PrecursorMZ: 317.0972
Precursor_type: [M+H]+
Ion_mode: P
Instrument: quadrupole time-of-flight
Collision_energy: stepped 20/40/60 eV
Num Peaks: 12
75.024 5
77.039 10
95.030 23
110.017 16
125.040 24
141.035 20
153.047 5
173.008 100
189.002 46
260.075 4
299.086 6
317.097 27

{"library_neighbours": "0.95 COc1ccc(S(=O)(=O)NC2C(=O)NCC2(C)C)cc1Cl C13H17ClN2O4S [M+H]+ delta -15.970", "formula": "C13H17FN2O4S", "fragments": "189.002 C7H6FO3S+; 173.008 C7H6FO2S+; 125.040 C7H6FO+; 110.017 C6H3FO+; 95.030 C6H4F+", "smiles": "COc1ccc(S(=O)(=O)NC2C(=O)NCC2(C)C)cc1F"}
